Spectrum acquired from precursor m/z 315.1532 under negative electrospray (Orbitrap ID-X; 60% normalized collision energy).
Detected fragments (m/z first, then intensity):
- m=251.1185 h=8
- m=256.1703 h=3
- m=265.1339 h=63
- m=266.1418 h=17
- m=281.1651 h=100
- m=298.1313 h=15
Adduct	[M-H]-
Neutral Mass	316.1609
Formula	C18H24N2OS
Groups	phenol; nitrile; benzene ring
Name	Tyrphostin AG 879
Smiles	CC(C)(C)c1cc(C=C(C#N)C(N)=S)cc(C(C)(C)C)c1O
